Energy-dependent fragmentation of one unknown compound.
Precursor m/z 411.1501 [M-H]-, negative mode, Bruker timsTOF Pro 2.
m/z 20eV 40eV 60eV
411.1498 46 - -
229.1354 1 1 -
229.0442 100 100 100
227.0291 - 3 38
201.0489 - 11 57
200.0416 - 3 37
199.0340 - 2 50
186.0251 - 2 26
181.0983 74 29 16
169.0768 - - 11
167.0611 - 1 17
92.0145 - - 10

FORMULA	C21H24N4O3S
SMILES	c1(C(=O)NC2(C(=O)NC)CCCCC2)sc2nc(-c3ccco3)nc(C)c2c1C
